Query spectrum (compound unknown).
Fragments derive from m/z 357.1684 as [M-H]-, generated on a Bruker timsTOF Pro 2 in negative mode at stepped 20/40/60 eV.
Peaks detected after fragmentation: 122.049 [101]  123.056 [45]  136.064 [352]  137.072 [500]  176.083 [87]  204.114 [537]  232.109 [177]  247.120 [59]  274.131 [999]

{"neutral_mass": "358.1753", "precursor_ion": "C17H21N6O3-", "fragments": "274.131 C13H16N5O2-, 204.114 C11H14N3O-, 176.083 C9H10N3O-, 137.072 C7H9N2O-, 123.056 C6H7N2O-", "formula": "C17H22N6O3", "groups": "amide, tertiary amine, pyrrolidine, pyrimidine", "smiles": "CCc1cc(O)nc(CN2CCCC2c2nc(C(=O)NC3CC3)no2)n1"}
